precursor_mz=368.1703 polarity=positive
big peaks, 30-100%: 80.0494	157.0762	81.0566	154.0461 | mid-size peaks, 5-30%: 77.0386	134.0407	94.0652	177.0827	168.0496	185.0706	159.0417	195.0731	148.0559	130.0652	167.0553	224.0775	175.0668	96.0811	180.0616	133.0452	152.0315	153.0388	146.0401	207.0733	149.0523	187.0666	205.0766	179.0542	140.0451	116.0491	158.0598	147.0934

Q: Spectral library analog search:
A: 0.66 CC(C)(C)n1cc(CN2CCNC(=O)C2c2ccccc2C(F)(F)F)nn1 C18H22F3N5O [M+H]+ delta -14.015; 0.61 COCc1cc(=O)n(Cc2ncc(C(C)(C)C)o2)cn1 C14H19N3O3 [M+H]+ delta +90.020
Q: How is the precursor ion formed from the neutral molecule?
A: [M+H]+
Q: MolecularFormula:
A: C17H20F3N5O
Q: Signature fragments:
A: 77.0386 = phenyl
Q: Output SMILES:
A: CC(C)n1cc(CN2CCNC(=O)C2c2ccccc2C(F)(F)F)nn1
Q: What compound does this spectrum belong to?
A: 4-{[1-(propan-2-yl)-1H-1,2,3-triazol-4-yl]methyl}-3-[2-(trifluoromethyl)phenyl]piperazin-2-one
Q: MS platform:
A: Bruker timsTOF Pro 2
Q: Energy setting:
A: 60 eV
Q: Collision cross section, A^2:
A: 181.5
